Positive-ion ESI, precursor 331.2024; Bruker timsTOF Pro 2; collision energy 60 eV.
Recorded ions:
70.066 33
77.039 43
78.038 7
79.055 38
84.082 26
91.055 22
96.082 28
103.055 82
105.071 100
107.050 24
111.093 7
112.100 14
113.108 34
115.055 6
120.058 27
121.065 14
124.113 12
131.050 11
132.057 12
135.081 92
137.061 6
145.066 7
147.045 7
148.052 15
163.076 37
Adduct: [M+H]+
Neutral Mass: 330.1943
Precursor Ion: C19H27N2O3+
Fragments: 135.081 C9H11O+, 105.071 C8H9+, 103.055 C8H7+
Diagnostic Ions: 77.039 = phenyl, 70.066 = pyrrolinium (proline/pyrrolidine immonium)
Formula: C19H26N2O3
Rdbe: 8
Groups: amide, methoxy, tertiary amine, benzene ring, pyrrolidine
Smiles: COc1ccc2c(c1)CC(C(=O)N1CCC(N3CCCC3)C1)CO2
